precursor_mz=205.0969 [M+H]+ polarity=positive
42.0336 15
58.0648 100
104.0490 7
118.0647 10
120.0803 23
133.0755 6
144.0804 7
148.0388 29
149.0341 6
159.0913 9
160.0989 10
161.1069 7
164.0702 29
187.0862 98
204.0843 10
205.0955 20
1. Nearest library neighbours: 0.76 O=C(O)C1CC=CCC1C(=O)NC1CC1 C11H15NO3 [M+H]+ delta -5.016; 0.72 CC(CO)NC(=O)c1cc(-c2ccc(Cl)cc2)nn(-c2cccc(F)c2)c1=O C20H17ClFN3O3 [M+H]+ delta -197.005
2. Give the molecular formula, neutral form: C11H12N2O2
3. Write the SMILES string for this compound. CC1=NN(c2ccc(C(=O)O)cc2)CC1
4. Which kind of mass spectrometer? Orbitrap ID-X
5. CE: NCE 30
